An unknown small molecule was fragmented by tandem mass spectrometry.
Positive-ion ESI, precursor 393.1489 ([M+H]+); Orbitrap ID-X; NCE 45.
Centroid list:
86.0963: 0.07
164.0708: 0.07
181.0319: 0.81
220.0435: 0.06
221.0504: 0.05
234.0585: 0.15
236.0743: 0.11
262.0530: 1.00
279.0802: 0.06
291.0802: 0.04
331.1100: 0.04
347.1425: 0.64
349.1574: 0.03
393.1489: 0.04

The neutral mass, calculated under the [M+H]+ assumption, is 393.1489 - 1.0073 = 392.1416 Da.
Candidates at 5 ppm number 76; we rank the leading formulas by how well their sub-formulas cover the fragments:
C19H24N2O5S +2.6 ppm, 100%
C17H18F2N6O3 +2.0 ppm, 65%
C15H23F2N4O4P -2.2 ppm, 62%
C18H22FN4O3P +0.7 ppm, 61%
C12H24N8O3S2 +0.9 ppm, 59%
C19H24N2O5S explains the most fragment signal, so it is taken as the formula (+2.6 ppm, 9 rings plus double bonds).
Taking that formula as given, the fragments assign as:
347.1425 C18H23N2O3S+, loss of formic acid (or H2O + CO) (CH2O2)
291.0802 C14H15N2O3S+, loss of C5H10O2
279.0802 C13H15N2O3S+, loss of C6H10O2
262.0530 C13H12NO3S+, loss of C6H13NO2
236.0743 C12H14NO2S+, loss of C7H11NO3
234.0585 C12H12NO2S+, loss of C7H13NO3
221.0504 C11H11NO2S+, loss of C8H14NO3
220.0435 C11H10NO2S+, loss of C8H15NO3
86.0963 C5H12N+, loss of C14H13NO5S; leucine/isoleucine immonium
Top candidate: EiM08-12818, C19H24N2O5S, SMILES COc1ccc(-c2nc(C)c(C(=O)NC(CC(C)C)C(=O)O)s2)cc1OC
